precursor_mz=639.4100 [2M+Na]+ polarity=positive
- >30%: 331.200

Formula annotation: C17H28N2O3. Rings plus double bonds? 5. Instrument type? Bruker timsTOF Pro 2. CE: 40 eV. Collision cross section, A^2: 255.1.
